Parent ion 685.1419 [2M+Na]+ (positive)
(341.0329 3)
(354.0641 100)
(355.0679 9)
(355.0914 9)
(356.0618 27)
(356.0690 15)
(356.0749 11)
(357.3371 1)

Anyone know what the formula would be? C13H18ClN3O3S
MS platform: Bruker timsTOF Pro 2
Which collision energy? 40 eV
CCS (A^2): 237.8
